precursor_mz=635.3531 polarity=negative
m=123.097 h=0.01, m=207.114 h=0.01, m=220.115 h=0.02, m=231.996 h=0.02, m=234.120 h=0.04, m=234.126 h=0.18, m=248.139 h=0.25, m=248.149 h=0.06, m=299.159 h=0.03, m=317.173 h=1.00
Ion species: [2M-H]-
Based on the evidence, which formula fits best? C15H22N6O2
Present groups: amide; alcohol; pyrrolidine; pyrazole
Output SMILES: CC(C)(C)c1cc(C(=O)N2CCC(O)(Cn3ccnn3)C2)[nH]n1
MS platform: Bruker timsTOF Pro 2
Energy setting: 40 eV
CCS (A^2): 247.6
